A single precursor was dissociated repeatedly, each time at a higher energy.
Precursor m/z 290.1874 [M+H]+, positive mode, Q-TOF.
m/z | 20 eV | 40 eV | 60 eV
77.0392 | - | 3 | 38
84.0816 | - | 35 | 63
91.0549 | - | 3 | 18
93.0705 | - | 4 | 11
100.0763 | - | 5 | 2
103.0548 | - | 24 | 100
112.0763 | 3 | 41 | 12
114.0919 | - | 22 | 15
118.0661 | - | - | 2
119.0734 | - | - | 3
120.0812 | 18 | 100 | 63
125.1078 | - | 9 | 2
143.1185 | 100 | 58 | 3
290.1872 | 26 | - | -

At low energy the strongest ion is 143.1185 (C7H15N2O+), but at high energy 103.0548 (C8H7+) outgrows it.
Exercise: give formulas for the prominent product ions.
143.1185 C7H15N2O+, 120.0812 C8H10N+, 114.0919 C6H12NO+, 112.0763 C6H10NO+, 103.0548 C8H7+, 93.0705 C7H9+, 91.0549 C7H7+, 84.0816 C5H10N+
Give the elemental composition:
C16H23N3O2
Give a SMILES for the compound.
CNC(=O)C1CCCN(C(=O)C(N)Cc2ccccc2)C1
Q: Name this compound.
1-(2-amino-3-phenylpropanoyl)-N-methylpiperidine-3-carboxamide
